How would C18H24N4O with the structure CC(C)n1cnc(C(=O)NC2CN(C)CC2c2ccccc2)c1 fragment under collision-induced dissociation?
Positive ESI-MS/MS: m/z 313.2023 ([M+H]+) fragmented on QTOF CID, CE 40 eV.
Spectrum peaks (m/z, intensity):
Abundant [30-100%] | 95.0244 [C4H3N2O+] / 137.0712 [C7H9N2O+] / 160.1123 [C11H14N+]
Less abundant [5-30%] | 117.0704 [C9H9+] / 129.0701 [C10H9+] / 131.0863 [C10H11+] / 145.0889 [C10H11N+] / 158.0967 [C11H12N+]
Collision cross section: 182.4
